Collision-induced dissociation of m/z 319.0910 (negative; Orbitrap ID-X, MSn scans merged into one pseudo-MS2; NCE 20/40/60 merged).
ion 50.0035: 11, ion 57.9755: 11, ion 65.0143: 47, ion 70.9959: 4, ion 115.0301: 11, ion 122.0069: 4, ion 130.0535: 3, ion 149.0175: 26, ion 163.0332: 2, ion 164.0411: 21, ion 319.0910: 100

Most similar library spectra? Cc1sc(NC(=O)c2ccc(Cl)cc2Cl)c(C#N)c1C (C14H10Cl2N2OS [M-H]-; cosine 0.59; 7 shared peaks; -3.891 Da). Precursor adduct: [M-H]-. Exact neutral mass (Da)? 320.0983. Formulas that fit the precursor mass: C19H16N2OS (-0.2 ppm), C11H12N8O4 (+0.4 ppm), C9H14F2N8OS (+1.1 ppm); 32 CHNOPSFCl formulas within 5 ppm. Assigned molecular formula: C19H16N2OS. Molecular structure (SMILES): CCc1c(C)sc(NC(=O)c2cccc3ccccc23)c1C#N. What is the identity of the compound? N-(3-cyano-4-ethyl-5-methylthiophen-2-yl)naphthalene-1-carboxamide.
